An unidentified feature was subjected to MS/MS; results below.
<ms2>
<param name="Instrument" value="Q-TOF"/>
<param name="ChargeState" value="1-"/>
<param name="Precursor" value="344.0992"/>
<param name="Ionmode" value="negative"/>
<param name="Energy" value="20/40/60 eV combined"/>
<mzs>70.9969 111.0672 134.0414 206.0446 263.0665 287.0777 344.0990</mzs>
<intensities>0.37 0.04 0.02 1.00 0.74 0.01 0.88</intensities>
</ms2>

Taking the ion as [M-H]-, the neutral mass is 344.0992 + 1.0073 = 345.1065 Da.
Formula: C16H16FN5OS, +1.5 ppm, RDBE 11 (one of 72 candidates at 10 ppm).
Fragment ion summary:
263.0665 C13H12FN2OS-, loss of C3H3N3
206.0446 C11H9FNS-, loss of C5H6N4O
111.0672 C4H7N4-, loss of C12H8FNOS
The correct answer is 2-[(4-fluorophenyl)methyl]-N,4-dimethyl-N-[(4H-1,2,4-triazol-3-yl)methyl]-1,3-thiazole-5-carboxamide, C16H16FN5OS, SMILES Cc1nc(Cc2ccc(F)cc2)sc1C(=O)N(C)Cc1nnc[nH]1.
